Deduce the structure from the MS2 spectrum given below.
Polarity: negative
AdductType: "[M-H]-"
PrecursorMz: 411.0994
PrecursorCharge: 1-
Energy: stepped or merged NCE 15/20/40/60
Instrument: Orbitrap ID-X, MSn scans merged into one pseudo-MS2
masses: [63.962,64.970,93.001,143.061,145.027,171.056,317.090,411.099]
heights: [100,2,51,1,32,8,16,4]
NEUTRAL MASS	412.1068
PRECURSOR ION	C19H18F3N2O3S-
FRAGMENTS	145.027 C7H4F3-, 93.001 C2H5O2S-, 63.962 O2S-
FORMULA	C19H19F3N2O3S
RDBE	10
GROUPS	amide; aniline nitrogen; sulfonamide; benzene ring; trifluoromethyl
SMILES	CCS(=O)(=O)N1CCCc2cc(NC(=O)c3ccccc3C(F)(F)F)ccc21
